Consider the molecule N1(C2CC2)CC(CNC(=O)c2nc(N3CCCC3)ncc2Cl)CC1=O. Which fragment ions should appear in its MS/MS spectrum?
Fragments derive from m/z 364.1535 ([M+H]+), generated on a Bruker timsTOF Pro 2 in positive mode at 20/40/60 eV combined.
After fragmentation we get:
364.1546(1.00)  346.1442(0.30)
317.1174(0.03)  261.0911(0.02)
223.0763(0.02)  184.0659(0.02)
182.0490(0.65)  153.0223(0.03)
140.0018(0.32)  138.0922(0.02)
128.0016(0.06)  112.9908(0.06)
85.9795(0.02)
CCS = 179.9
